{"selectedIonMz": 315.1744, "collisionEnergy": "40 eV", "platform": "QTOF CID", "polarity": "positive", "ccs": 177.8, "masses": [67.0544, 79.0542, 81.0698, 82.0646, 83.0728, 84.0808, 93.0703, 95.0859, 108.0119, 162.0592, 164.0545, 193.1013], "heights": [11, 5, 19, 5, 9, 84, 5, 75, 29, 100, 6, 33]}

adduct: [M+H-H2O]+
formula: C15H28N2O4S
groups: amide; alcohol; sulfonamide; piperidine
smiles: CN(C(=O)CC1(O)CCCCC1)C1CCN(S(C)(=O)=O)CC1
